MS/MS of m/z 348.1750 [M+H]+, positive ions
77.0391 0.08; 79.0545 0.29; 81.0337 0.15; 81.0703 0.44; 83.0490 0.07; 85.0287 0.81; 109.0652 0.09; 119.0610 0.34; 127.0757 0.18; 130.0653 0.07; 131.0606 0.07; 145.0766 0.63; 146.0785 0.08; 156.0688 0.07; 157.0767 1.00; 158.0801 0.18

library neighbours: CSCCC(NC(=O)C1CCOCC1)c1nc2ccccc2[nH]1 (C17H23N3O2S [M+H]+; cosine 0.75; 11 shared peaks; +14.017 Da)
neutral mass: 347.1667
formula: C18H25N3O2S
fragments: 157.0767 C10H9N2+, 145.0766 C9H9N2+, 85.0287 C4H5O2+
name: N-[(1S)-1-(1H-1,3-benzodiazol-2-yl)-3-(methylsulfanyl)propyl]-3-(oxolan-2-yl)propanamide
smiles: CSCCC(NC(=O)CCC1CCCO1)c1nc2ccccc2[nH]1
instrument: Bruker timsTOF Pro 2
collision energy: 60 eV
ccs: 182.5
